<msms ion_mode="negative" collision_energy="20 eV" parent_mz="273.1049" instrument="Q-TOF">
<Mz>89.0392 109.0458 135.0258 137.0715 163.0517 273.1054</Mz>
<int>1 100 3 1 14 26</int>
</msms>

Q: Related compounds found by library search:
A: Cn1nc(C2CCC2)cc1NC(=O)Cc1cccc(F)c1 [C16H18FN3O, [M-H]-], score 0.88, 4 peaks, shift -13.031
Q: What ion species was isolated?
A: [M-H]-
Q: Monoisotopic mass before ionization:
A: 274.1118
Q: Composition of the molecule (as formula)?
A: C15H15FN2O2
Q: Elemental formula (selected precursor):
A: C15H14FN2O2-
Q: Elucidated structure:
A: Cc1cc(=O)n(C)cc1NC(=O)Cc1cccc(F)c1
